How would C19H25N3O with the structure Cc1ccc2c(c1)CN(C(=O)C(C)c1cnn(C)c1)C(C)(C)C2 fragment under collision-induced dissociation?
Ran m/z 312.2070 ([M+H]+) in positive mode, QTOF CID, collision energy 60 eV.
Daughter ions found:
mz,intensity
91.055,30
105.071,49
109.077,16
115.055,25
116.062,14
117.070,16
119.086,17
128.062,20
129.070,100
131.086,25
142.078,11
144.094,26
